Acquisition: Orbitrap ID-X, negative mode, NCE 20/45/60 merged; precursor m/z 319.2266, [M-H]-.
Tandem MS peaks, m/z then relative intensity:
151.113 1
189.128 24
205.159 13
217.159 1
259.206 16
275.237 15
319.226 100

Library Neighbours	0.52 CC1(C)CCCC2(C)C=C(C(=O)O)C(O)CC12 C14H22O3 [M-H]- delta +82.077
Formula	C20H32O3
Precursor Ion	C20H31O3-
Class	Diterpenoids
Groups	carboxylic acid, ketone
Smiles	CC1=CC(=O)C2C(C)(C)CCCC2(C)C1CCC(C)CC(=O)O
Name	6-Oxocativic acid
